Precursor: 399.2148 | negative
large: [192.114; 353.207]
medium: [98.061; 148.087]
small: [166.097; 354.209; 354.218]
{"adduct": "[M+HCOO]-", "candidate_formulas": "C19H26N6O (-0.6 ppm), C12H31N6O4P (+6.1 ppm), C11H27FN8O4 (+7.5 ppm), C21H32F2S (-7.6 ppm); 32 CHNOPSFCl formulas within 10 ppm", "formula": "C19H26N6O", "smiles": "Cc1cc(NCC2CCC(=O)N(C)C2c2cnn(C)c2)nc(C2CC2)n1", "instrument": "Bruker timsTOF Pro 2", "collision_energy": "40 eV", "ccs": "201.7"}
